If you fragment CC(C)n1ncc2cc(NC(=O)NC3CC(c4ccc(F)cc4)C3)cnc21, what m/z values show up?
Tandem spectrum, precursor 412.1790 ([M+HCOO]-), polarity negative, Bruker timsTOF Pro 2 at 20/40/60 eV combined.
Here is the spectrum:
132.0443 (72), 175.0991 (100, C9H11N4-), 366.1739 (73, C20H21FN5O-)
